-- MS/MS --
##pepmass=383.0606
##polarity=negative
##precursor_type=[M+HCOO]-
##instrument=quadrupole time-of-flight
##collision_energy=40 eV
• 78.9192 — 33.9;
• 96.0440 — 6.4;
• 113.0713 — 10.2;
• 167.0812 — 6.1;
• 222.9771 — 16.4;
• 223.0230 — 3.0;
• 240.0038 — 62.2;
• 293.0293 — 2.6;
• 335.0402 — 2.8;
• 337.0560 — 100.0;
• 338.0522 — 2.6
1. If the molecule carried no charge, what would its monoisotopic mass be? 338.0630
2. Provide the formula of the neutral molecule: C15H19BrN2O2
3. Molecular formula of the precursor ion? C16H20BrN2O4-
4. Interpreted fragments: 337.0560 C15H18BrN2O2-, 240.0038 C10H11BrNO-, 78.9192 Br-
5. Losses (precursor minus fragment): CH2O2 (formic acid from the adduct) to 337.0560
6. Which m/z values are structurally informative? 78.9192 = bromide
7. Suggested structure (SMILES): Cc1cc(CCC(=O)NC2CCC(=O)NC2)ccc1Br
